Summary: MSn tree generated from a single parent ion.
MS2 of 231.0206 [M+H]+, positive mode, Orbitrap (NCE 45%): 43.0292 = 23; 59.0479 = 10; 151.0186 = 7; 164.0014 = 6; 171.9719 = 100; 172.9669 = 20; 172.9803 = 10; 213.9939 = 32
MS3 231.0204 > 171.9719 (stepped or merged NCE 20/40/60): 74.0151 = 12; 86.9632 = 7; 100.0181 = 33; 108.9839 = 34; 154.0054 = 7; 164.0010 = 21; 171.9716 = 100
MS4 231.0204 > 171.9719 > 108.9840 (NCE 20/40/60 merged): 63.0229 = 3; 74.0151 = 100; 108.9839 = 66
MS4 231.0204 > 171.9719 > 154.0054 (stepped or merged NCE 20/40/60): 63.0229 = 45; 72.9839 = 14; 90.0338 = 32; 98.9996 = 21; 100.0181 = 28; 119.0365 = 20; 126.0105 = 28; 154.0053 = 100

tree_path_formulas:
C8H9Cl2N4+ -(CH5N3)-> C7H4Cl2N+ -(CH2ClN)-> C6H2Cl+
Formula	C8H8Cl2N4
Smiles	NC(N)=NN=Cc1cccc(Cl)c1Cl
